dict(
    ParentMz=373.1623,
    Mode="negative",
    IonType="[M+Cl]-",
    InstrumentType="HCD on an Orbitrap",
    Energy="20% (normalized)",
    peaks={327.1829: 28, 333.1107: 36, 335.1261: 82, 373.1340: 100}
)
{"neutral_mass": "338.1930", "formula": "C14H25F3N4O2", "smiles": "CN1CCN(C)C(CNC(=O)N2CCC(O)(C(F)(F)F)CC2)C1"}
